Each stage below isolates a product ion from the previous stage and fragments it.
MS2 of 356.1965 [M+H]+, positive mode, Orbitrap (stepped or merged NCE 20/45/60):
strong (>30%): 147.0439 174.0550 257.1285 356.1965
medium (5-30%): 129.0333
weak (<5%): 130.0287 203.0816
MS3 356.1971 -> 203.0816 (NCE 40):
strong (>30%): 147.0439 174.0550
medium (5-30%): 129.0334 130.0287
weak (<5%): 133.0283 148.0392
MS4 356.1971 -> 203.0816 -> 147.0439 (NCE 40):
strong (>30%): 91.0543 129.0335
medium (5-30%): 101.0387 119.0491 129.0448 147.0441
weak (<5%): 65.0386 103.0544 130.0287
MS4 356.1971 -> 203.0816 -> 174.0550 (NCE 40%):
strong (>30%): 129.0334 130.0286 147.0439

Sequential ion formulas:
C20H26N3O3+ -(C9H15NO)-> C11H11N2O2+ -(C2H4N2)-> C9H7O2+
C20H26N3O3+ -(C9H15NO)-> C11H11N2O2+ -(CH3N)-> C10H8NO2+
{"formula": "C20H25N3O3", "smiles": "O=C1c2ccccc2C(=O)N1CCN1CCCC(N2CCCCC2=O)C1", "name": "2-(2-{2-oxo-[1,3'-bipiperidin]-1'-yl}ethyl)-2,3-dihydro-1H-isoindole-1,3-dione"}
